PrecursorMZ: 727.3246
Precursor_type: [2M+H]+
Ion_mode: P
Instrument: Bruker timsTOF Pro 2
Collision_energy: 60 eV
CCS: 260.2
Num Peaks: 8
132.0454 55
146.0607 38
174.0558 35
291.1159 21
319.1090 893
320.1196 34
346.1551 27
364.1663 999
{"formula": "C21H21N3O3", "smiles": "CCNC(=O)c1ccc(C)c(NC(=O)Cn2ccc(=O)c3ccccc32)c1"}
